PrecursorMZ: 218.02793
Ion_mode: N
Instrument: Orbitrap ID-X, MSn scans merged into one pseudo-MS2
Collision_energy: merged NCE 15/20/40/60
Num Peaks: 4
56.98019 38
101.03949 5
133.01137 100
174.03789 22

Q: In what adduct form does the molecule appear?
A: [M-H]-
Q: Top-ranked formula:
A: C11H9NO2S
Q: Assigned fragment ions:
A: 174.03789 C10H8NS-
Q: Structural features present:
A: carboxylic acid; benzene ring; thiazole
Q: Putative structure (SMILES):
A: Cc1nc(-c2ccccc2)c(C(=O)O)s1
